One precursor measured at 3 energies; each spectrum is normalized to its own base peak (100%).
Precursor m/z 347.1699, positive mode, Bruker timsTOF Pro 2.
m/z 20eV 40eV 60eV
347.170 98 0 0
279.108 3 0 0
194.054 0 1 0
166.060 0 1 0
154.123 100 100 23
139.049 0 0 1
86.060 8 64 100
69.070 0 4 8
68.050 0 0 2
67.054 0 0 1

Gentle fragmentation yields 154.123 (C9H16NO+) as the main ion, while stronger fragmentation makes 86.060 (C4H8NO+) the main ion.
adduct: [M+H]+
fragments: 154.123 C9H16NO+, 86.060 C4H8NO+
formula: C15H21F3N4O2
smiles: O=C(Nc1cnn(CC(F)(F)F)c1)C1COCCN1CC1CCC1
